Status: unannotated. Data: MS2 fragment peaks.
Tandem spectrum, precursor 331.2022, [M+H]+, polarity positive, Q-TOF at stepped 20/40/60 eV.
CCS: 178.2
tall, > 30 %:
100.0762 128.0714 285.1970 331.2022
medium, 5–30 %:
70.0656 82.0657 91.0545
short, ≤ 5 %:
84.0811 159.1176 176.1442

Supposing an [M+H]+ ion, M works out to 331.2022 - 1.0073 = 330.1949 Da.
Against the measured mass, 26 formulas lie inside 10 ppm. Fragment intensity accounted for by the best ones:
C16H27FN2O4 -1.7 ppm, 99%
C19H26N2O3 +1.8 ppm, 100%
C13H27N6O2P +4.9 ppm, 100%
C12H23FN8O2 +6.4 ppm, 100%
Tie-break: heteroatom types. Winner C19H26N2O3 (+1.8 ppm, RDBE 8); runner-up C13H27N6O2P needs more element kinds.
Peak-by-peak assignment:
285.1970 C18H25N2O+, loss of formic acid (or H2O + CO) (CH2O2)
128.0714 C6H10NO2+, loss of C13H17NO
100.0762 C5H10NO+, loss of C14H17NO2
91.0545 C7H7+, loss of C12H20N2O3
82.0657 C5H8N+, loss of C14H19NO3
Suggested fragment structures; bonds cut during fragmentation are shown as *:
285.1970 *C1CCCN1CC(=O)NCC1(c2ccccc2)CCCC1
128.0714 *CN1CCCC1C(=O)O
100.0762 *C(=O)C1CCCN1*
82.0657 *CN1CCCC1*
Result: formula C19H26N2O3, SMILES O=C(CN1CCCC1C(=O)O)NCC1(c2ccccc2)CCCC1
